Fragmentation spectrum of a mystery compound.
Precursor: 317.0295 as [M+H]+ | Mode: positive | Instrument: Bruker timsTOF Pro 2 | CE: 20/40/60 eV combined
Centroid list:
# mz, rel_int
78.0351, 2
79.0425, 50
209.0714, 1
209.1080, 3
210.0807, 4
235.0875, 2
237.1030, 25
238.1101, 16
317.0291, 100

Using [M+H]+, the arithmetic 317.0295 - 1.0073 gives 316.0222 Da for M.
Elemental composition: C15H13BrN2O, +3.5 ppm, RDBE 10.
Observed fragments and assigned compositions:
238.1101 C15H14N2O+, loss of a bromine radical (Br)
237.1030 C15H13N2O+, loss of hydrogen bromide (BrH)
210.0807 C13H10N2O+, loss of C2H4Br
209.1080 C14H13N2+, loss of CHBrO
79.0425 C5H5N+, loss of C10H9BrNO
Which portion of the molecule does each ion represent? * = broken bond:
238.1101 *c1cc2c(cc1NC(=O)c1cccnc1)CCC2
237.1030 *c1cc2c(cc1NC(=O)c1cccnc1)CCC2
79.0425 *c1cccnc1
Which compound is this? N-(6-bromo-2,3-dihydro-1H-inden-5-yl)pyridine-3-carboxamide, C15H13BrN2O, SMILES O=C(Nc1cc2c(cc1Br)CCC2)c1cccnc1.
